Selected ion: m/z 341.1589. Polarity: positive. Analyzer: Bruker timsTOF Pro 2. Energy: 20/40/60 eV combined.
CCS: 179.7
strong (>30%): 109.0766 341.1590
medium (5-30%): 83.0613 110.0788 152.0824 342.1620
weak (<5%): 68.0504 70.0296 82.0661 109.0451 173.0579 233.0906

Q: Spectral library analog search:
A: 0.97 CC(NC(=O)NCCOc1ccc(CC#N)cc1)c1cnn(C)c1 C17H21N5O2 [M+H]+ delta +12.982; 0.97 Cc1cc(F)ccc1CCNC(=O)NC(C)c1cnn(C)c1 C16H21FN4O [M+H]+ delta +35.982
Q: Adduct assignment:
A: [M+H]+
Q: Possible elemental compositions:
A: C16H19F3N4O (+1.6 ppm), C15H30Cl2N2S (+2.8 ppm), C14H24F3N2O2P (-3.3 ppm); 50 CHNOPSFCl formulas within 10 ppm
Q: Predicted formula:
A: C16H19F3N4O
Q: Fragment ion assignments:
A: 152.0824 C7H10N3O+; 83.0613 C4H7N2+
Q: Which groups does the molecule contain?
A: urea; benzene ring; pyrazole; trifluoromethyl
Q: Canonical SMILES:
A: CC(NC(=O)NCC(c1ccccc1)C(F)(F)F)c1cnn(C)c1
